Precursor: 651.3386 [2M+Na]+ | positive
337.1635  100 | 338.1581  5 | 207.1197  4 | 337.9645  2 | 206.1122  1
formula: C17H22N4O2
fragments: 337.1635 C17H22N4NaO2+
instrument: Bruker timsTOF Pro 2
collision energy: 40 eV
ccs: 262.6
